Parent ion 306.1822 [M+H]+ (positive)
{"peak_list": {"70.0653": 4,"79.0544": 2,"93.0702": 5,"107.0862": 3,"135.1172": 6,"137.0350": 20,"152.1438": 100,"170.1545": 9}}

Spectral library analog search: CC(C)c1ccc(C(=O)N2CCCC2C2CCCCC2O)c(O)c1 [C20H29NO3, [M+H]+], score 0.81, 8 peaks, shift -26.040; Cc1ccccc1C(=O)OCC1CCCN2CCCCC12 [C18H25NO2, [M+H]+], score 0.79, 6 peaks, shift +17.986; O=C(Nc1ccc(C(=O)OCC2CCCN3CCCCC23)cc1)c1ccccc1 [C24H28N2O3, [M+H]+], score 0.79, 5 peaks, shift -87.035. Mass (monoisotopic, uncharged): 305.1739. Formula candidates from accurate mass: C13H24FN3O4 (-0.5 ppm), C14H28NO4P (-2.2 ppm), C16H23N3O3 (+3.2 ppm), C14H25F2N3S (+3.9 ppm), C14H20FN7 (-4.9 ppm); 17 CHNOPSFCl formulas within 10 ppm. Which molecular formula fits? C16H23N3O3. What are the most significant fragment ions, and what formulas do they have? 170.1545 C10H20NO+, 152.1438 C10H18N+, 137.0350 C6H5N2O2+, 135.1172 C10H15+, 93.0702 C7H9+, 70.0653 C4H8N+. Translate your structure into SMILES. NC(=O)c1c[nH]c(C(=O)N2CCCC2C2CCCCC2O)c1. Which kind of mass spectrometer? Bruker timsTOF Pro 2. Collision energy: 40 eV.
